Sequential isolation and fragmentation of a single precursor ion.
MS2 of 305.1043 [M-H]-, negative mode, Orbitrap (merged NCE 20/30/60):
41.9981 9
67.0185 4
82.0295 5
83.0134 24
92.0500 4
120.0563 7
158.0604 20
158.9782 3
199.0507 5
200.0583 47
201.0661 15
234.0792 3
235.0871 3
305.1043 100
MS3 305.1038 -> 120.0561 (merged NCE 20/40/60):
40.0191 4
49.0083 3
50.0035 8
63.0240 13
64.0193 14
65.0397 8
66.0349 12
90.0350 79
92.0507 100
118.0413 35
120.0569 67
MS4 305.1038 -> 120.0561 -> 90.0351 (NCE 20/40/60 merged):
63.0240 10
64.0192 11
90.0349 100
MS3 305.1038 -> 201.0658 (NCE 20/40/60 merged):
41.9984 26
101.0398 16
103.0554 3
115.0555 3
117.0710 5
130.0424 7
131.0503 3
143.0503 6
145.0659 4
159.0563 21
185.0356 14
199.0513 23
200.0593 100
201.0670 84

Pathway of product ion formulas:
C17H13N4O2- -(C11H7NO2)-> C6H6N3- -(H2N2)-> C6H4N-
C17H13N4O2- -(C6H4N2)-> C11H9N2O2-
FORMULA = C17H14N4O2
SMILES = N(=Cc1ccncc1)NC(=O)c1c(-c2ccccc2)noc1C
